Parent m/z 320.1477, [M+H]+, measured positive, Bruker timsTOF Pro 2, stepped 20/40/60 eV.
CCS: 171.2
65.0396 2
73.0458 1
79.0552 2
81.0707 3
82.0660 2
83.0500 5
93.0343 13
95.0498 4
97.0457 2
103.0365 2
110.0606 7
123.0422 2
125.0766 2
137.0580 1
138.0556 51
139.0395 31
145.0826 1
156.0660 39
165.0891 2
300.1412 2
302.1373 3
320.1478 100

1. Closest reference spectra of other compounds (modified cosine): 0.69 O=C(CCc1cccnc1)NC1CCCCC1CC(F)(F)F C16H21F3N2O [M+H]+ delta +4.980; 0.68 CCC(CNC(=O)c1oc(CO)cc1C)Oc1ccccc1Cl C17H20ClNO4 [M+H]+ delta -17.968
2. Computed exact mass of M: 319.1395
3. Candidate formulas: C15H20F3NO3 (+2.8 ppm), C15H23F2NO2S (-4.2 ppm), C12H21N3O7 (+7.8 ppm); 38 CHNOPSFCl formulas within 10 ppm
4. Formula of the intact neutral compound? C15H20F3NO3
5. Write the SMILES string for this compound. Cc1cc(CO)oc1C(=O)NC1CCCCC1CC(F)(F)F
